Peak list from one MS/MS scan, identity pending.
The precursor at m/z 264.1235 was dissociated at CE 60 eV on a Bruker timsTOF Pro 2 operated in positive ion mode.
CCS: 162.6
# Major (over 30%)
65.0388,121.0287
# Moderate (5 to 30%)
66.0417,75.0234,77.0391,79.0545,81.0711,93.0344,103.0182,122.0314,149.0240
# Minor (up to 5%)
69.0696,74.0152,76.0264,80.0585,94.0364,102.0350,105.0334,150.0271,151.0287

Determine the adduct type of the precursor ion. [M+H]+. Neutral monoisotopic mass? 263.1158. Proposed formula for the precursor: C14H18NO4+. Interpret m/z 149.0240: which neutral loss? C6H13NO. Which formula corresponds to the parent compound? C14H17NO4. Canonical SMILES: CC1(CNC(=O)c2cccc(C(=O)O)c2)CCCO1.
